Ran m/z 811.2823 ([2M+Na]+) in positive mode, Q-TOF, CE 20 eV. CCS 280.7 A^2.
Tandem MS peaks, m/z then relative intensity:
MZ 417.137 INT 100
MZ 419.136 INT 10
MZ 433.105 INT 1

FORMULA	C21H22N4O2S
PRECURSOR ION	C42H44N8NaO4S2+
